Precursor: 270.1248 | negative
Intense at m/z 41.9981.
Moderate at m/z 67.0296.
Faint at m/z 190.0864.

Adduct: [M-H]-
Candidate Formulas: C15H17N3O2 (0.0 ppm), C9H23Cl2N5 (-3.6 ppm), C10H17F4N3O (+4.8 ppm); 10 CHNOPSFCl formulas within 5 ppm
Formula: C15H17N3O2
Fragments: 67.0296 C3H3N2-; 41.9981 CNO-
Diagnostic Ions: 41.9981 = cyanate
Smiles: CC1(C)COc2ccc(C(=O)NCc3ccn[nH]3)cc21
Instrument: Orbitrap ID-X
Collision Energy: NCE 60%
